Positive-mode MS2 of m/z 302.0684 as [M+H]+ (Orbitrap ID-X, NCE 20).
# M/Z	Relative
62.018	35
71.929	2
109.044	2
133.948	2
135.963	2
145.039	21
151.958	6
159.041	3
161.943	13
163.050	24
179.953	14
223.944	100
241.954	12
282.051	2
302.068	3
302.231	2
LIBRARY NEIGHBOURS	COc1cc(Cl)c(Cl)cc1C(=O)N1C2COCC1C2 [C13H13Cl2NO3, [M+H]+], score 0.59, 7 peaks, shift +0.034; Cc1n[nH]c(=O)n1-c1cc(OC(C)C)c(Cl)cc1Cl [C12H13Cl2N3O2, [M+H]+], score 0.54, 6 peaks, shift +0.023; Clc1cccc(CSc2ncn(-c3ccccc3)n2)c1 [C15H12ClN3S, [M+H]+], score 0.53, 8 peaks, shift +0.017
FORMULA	C15H12ClN3O2
